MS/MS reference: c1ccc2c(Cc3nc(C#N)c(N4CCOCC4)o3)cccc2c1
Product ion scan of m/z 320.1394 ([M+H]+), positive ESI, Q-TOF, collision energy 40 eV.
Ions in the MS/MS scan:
[192.0774, 100];
[148.0514, 19];
[141.0709, 9];
[120.0566, 3];
[114.0563, 5];
[112.0767, 5];
[93.0457, 3]
